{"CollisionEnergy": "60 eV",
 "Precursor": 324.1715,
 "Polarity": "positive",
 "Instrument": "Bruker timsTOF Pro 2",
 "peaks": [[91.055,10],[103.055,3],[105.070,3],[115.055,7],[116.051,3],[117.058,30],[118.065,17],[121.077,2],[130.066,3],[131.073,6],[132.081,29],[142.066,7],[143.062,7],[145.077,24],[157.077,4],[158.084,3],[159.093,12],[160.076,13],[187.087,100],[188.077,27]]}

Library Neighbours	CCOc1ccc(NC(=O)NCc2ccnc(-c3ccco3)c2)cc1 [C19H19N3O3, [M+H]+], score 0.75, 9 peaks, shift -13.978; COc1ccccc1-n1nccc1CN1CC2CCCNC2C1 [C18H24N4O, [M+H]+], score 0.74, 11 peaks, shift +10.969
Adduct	[M+H]+
Neutral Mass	323.1634
Formula	C19H21N3O2
Smiles	CCN(C(=O)c1ccc2c(c1)CCC(=O)N2C)c1cccnc1C
